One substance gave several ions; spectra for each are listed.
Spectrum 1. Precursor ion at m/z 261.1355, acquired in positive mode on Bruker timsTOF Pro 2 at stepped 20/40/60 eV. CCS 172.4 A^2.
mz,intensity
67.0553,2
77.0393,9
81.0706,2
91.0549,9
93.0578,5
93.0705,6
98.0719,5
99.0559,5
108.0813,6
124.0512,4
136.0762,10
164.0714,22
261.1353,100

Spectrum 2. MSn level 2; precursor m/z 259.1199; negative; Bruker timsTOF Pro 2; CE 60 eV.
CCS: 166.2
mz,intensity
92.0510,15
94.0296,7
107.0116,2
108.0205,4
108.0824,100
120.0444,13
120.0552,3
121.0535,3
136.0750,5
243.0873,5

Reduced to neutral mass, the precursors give 260.1282 from 261.1355 as [M+H]+; 260.1272 from 259.1199 as [M-H]-.
FORMULA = C13H16N4O2
FRAGMENTS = from the [M+H]+ precursor, 164.0714 C9H10NO2+, 136.0762 C8H10NO+, 108.0813 C7H10N+, 98.0719 C4H8N3+, 93.0578 C6H7N+
SMILES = CC(C)c1cc(C(=O)Nc2ccnn2C)cc(=O)[nH]1
